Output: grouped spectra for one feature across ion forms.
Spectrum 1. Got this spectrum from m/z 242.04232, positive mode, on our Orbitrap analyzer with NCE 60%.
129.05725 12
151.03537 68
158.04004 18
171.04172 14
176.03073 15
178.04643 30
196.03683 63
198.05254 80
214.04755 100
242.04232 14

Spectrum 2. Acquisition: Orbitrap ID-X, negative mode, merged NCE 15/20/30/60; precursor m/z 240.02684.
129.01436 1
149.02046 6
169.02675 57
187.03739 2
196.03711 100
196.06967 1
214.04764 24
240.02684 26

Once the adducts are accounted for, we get 241.0350 from 242.04232 as [M+H]+, 241.0341 from 240.02684 as [M-H]-.
formula: C11H6F3NO2
fragments: from the [M-H]- precursor, 196.03711 C10H5F3N-
smiles: O=C(O)c1cncc2c(C(F)(F)F)cccc12
